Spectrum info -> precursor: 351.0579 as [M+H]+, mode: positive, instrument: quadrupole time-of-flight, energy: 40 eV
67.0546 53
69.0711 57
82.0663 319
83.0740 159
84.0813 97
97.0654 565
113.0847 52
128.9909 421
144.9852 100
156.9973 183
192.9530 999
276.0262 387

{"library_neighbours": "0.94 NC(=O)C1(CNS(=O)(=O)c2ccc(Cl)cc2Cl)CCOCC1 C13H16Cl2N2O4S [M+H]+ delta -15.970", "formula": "C13H16ClFN2O4S", "fragments": "276.0262 C11H12ClFNO2S+, 192.9530 C6H3ClFO2S+, 128.9909 C6H3ClF+, 97.0654 C6H9O+, 82.0663 C5H8N+", "smiles": "NC(=O)C1(CNS(=O)(=O)c2cc(Cl)ccc2F)CCOCC1"}
